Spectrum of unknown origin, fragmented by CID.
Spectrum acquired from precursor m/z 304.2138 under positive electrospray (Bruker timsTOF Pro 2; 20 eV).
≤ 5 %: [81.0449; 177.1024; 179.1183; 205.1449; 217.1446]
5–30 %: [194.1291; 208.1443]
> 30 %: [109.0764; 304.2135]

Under [M+H]+, neutral M equals 304.2138 - 1.0073 = 303.2065 Da.
Considering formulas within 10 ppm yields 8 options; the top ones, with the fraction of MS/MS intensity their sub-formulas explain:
C13H26FN5O2 -1.7 ppm, 82%
C16H25N5O +2.0 ppm, 100%
C14H30N3O2P -3.4 ppm, 82%
C13H29N5OS -9.1 ppm, 82%
With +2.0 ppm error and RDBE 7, C16H25N5O fits the fragments better than the alternatives.
Taking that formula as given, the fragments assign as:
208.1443 C11H18N3O+, loss of C5H8N2
194.1291 C10H16N3O+, loss of C6H10N2
177.1024 C10H13N2O+, loss of C6H13N3
109.0764 C6H9N2+, loss of C10H17N3O
81.0449 C4H5N2+, loss of C12H21N3O
Here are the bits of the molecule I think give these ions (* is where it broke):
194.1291 *NC1CCCOC1c1nccn1CC
177.1024 *C1CCCOC1c1nccn1CC
109.0764 *Cc1cnn(CC)c1
Name: (2S,3S)-2-(1-ethyl-1H-imidazol-2-yl)-N-[(1-ethyl-1H-pyrazol-4-yl)methyl]oxan-3-amine; Formula: C16H25N5O; SMILES: CCn1cc(CNC2CCCOC2c2nccn2CC)cn1
